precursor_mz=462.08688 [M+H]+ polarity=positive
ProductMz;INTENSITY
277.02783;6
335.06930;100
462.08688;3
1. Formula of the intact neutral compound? C21H20ClN3O5S
2. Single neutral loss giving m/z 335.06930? C6H6ClN
3. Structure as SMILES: COCCn1c(SCC(=O)Nc2ccccc2Cl)nc2cc(C(=O)OC)ccc2c1=O
4. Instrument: Orbitrap ID-X
5. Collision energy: NCE 20
